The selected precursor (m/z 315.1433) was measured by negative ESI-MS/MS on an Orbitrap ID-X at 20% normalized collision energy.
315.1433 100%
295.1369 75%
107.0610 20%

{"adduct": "[M-H]-", "formula": "C14H19F3N4O", "fragments": "295.1369 C14H17F2N4O-, 107.0610 C6H7N2-", "smiles": "Cc1ncc(C(=O)NC2CCCN(CC(F)(F)F)C2)c(C)n1"}
